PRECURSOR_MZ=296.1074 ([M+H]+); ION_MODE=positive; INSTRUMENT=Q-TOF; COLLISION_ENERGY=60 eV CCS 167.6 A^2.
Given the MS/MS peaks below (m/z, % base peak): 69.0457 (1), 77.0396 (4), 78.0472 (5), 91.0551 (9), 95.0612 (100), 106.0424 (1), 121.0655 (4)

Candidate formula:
C13H17N3O3S
Q: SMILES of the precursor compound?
COc1ccc(S(=O)(=O)NC(C)c2ncc[nH]2)c(C)c1
